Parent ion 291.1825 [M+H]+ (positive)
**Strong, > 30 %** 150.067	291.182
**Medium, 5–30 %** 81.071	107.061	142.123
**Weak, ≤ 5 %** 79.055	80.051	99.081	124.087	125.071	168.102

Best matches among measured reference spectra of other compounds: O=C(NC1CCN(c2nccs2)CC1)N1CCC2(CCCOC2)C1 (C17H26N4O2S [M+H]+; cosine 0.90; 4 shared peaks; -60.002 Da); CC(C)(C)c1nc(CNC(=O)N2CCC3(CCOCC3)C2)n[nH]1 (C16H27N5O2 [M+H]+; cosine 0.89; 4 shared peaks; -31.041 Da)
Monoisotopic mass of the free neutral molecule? 290.1743
Which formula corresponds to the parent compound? C15H22N4O2
Interpreted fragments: 150.067 C7H8N3O+; 142.123 C8H16NO+; 107.061 C6H7N2+; 81.071 C6H9+
What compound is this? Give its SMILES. Cc1cc(NC(=O)N2CCOC3(CCCC3)C2)nnc1C
Annotated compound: N-(5,6-dimethylpyridazin-3-yl)-6-oxa-9-azaspiro[4.5]decane-9-carboxamide
Instrument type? Bruker timsTOF Pro 2
Which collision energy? 20/40/60 eV combined
Collision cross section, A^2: 172.2
